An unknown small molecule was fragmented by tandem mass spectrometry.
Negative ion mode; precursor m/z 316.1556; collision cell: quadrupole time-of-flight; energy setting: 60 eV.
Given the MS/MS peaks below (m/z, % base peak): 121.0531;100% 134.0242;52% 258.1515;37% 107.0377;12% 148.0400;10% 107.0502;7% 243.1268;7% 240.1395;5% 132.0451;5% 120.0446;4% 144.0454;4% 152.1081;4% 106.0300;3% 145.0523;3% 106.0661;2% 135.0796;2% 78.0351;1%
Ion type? [M-H]-. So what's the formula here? C18H23NO4. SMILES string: N(C(=O)CC1CC2CCC1C2)c1ccc(OCC(=O)O)cc1C. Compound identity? 2-[4-(2-{bicyclo[2.2.1]heptan-2-yl}acetamido)-3-methylphenoxy]acetic acid.
